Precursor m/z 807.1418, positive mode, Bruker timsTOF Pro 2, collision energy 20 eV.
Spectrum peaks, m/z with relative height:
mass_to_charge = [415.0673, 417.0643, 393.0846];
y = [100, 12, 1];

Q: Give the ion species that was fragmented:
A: [2M+Na]+
Q: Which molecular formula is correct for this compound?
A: C20H16N4OS2
